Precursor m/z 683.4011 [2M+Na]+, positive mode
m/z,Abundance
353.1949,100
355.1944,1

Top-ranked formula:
C18H26N4O2
Top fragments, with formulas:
353.1949 C18H26N4NaO2+
Which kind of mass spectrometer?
Bruker timsTOF Pro 2
Which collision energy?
20/40/60 eV combined
Collision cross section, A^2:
266.4
